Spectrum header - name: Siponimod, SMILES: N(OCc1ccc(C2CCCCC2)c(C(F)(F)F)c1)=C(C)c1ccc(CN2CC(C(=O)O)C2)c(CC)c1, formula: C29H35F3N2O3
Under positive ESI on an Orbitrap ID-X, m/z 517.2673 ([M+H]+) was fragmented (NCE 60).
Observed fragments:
| m/z | rel. int. | ion |
|---|---|---|
| 159.0418 | 999 | C8H6F3+ |
| 160.1122 | 91 | C11H14N+ |
| 146.0602 | 88 |  |
| 173.0576 | 79 | C9H8F3+ |
| 81.0698 | 54 | C6H9+ |
| 178.1231 | 41 | C11H16NO+ |
| 119.0856 | 36 | C9H11+ |
| 69.0699 | 35 | C5H9+ |
| 91.0542 | 30 | C7H7+ |
| 241.1204 | 28 | C14H16F3+ |
| 160.0759 | 26 | C10H10NO+ |
